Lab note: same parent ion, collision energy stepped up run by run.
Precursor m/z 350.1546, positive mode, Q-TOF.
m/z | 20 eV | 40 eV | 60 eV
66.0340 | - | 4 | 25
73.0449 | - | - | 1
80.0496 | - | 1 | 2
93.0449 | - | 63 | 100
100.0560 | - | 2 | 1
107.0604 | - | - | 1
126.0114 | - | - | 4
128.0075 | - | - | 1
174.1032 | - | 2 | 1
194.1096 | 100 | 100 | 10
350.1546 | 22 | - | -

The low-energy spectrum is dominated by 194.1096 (C10H13FN3+), the high-energy spectrum by 93.0449 (C5H5N2+).
Question: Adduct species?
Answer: [M+H]+
Question: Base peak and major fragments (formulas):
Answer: 194.1096 C10H13FN3+, 93.0449 C5H5N2+, 66.0340 C4H4N+
Question: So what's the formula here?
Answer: C17H21ClFN5
Question: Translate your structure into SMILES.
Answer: CN(Cc1ccc(Cl)cn1)CC1CC(F)CN1Cc1cncnc1
